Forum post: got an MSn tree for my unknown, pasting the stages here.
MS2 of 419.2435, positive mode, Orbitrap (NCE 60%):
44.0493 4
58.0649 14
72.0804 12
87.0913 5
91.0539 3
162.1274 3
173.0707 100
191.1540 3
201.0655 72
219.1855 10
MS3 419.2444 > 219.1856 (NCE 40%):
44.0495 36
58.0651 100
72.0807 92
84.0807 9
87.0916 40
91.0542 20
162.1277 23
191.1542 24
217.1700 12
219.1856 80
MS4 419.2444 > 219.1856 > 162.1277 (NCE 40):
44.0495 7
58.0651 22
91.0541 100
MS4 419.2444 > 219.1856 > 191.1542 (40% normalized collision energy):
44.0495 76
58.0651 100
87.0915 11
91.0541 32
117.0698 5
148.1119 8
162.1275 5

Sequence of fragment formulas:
C25H31N4O2+ -(C11H8N2O2)-> C14H23N2+ -(C3H7N)-> C11H16N+
C25H31N4O2+ -(C11H8N2O2)-> C14H23N2+ -(C2H4)-> C12H19N2+
{"adduct": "[M+H]+", "formula": "C25H30N4O2", "smiles": "O=C(CCc1nc2ccccc2c(=O)[nH]1)N1CCCN(CCCc2ccccc2)CC1"}
